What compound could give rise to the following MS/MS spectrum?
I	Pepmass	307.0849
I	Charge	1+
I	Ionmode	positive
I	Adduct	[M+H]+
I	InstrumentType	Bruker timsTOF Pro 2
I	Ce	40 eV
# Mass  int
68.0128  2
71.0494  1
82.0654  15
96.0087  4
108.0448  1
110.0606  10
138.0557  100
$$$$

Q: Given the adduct [M+H]+, what is the neutral mass? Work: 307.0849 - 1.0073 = 306.0776 Da.
67 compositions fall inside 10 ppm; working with C15H15ClN2O3 (+1.6 ppm; RDBE 9).
Fragments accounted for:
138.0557 C7H8NO2+, loss of C8H8ClNO
110.0606 C6H8NO+, loss of C9H8ClNO2
96.0087 C4H2NO2+, loss of C11H14ClNO
82.0654 C5H8N+, loss of C10H8ClNO3
Output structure CC(C)c1ocnc1C(=O)N1CCOc2c(Cl)cccc21, formula C15H15ClN2O3.
